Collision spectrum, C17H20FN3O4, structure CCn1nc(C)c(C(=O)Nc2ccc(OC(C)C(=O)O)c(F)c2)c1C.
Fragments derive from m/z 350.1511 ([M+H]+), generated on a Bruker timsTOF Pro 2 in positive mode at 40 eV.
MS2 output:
Major (over 30%): 124.100 | Moderate (5 to 30%): 97.077, 109.076, 123.056, 151.087, 277.122, 278.130 | Minor (up to 5%): 126.035
